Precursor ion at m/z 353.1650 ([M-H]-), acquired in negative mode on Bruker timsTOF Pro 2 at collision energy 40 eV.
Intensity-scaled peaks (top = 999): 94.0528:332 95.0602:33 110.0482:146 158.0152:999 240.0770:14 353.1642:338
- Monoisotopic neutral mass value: 354.1726
- Candidate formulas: C14H28F2N4S2 (-0.2 ppm), C16H26N4O3S (-0.8 ppm), C17H19FN8 (+1.7 ppm), C10H24FN8O3P (+8.4 ppm); 50 CHNOPSFCl formulas within 10 ppm
- Candidate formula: C16H26N4O3S
- Exercise: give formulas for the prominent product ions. 158.0152 C5H6N2O2S-, 95.0602 C5H7N2-
- Write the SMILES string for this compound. CCC1CCN1C(=O)C1CCCN(S(=O)(=O)c2c(C)n[nH]c2C)C1
- Assigned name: 1-[(3,5-dimethyl-1H-pyrazol-4-yl)sulfonyl]-3-(2-ethylazetidine-1-carbonyl)piperidine
